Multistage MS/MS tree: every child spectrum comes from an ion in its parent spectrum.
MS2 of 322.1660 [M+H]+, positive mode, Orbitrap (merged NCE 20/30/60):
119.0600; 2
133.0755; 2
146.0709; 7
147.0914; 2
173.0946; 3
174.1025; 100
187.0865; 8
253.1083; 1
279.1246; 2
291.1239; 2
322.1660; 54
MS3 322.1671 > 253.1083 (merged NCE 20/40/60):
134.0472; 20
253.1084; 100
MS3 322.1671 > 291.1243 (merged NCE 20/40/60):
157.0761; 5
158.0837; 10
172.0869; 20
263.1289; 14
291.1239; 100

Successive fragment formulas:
C18H20N5O+ -(CH5N)-> C17H15N4O+
1. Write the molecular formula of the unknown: C18H19N5O
2. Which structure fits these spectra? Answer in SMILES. CN(c1nc2ccccc2o1)C1CN(c2cc3c(nn2)CCC3)C1
